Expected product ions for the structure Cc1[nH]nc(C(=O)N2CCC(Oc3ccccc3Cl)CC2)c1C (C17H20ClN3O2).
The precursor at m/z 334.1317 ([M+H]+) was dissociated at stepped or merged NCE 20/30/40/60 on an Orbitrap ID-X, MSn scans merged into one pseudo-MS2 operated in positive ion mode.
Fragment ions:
(42.0339,237) [C2H4N+] / (54.0339,285) [C3H4N+] / (84.0808,178) [C5H10N+] / (123.0553,1000) [C6H7N2O+] / (141.0659,741) / (152.0819,220) [C7H10N3O+] / (206.1291,316) [C11H16N3O+] / (334.1322,335) [C17H21ClN3O2+]
